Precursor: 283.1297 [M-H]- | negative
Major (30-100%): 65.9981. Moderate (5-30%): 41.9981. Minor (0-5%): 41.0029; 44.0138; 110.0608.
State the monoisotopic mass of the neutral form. 284.1372
From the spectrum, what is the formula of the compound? C13H20N2O5
What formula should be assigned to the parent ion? C13H19N2O5-
RDBE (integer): 5
Candidate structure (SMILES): O(C)c1cc(C(=O)NC(CCO)C2CCOCC2)on1
MS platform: Orbitrap ID-X
CE: 60% (normalized)
